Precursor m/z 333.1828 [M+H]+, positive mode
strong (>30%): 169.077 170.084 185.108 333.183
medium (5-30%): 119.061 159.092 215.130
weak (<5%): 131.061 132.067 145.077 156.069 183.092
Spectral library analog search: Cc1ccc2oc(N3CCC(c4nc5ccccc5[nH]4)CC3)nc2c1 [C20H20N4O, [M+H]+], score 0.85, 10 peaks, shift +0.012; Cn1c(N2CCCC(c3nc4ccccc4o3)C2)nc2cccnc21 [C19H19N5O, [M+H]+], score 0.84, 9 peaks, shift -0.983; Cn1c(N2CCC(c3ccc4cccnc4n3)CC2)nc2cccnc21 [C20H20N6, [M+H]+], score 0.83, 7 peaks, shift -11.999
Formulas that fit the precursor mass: C19H20N6 (+1.7 ppm), C11H21F5N6 (+2.2 ppm), C11H24N8O2S (+3.7 ppm); 36 CHNOPSFCl formulas within 10 ppm
Empirical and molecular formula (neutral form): C19H20N6
Identify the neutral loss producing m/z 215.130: C7H6N2
What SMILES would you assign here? Cc1nnc(N2CCCC(c3nc4ccccc4[nH]3)C2)c(C#N)c1C
MS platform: Bruker timsTOF Pro 2
Collision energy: stepped 20/40/60 eV
CCS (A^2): 181.1
